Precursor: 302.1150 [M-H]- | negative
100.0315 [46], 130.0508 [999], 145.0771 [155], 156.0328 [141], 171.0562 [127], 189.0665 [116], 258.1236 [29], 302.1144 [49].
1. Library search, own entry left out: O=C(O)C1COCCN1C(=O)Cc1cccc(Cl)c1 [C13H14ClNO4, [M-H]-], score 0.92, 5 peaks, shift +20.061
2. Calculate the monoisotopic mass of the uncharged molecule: 303.1219
3. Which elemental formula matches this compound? C15H17N3O4
4. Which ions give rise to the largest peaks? 171.0562 C10H7N2O-; 156.0328 C9H4N2O-; 145.0771 C9H9N2-; 130.0508 C5H8NO3-
5. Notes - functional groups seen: carboxylic acid, amide, benzene ring, morpholine, pyrazole
6. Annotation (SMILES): C(=O)(Cc1nn(C)c2ccccc12)N1CCOCC1C(=O)O
7. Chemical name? 4-[2-(1-methyl-1H-indazol-3-yl)acetyl]morpholine-3-carboxylic acid
8. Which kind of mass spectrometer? Bruker timsTOF Pro 2
9. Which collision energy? stepped 20/40/60 eV
10. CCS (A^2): 179.4
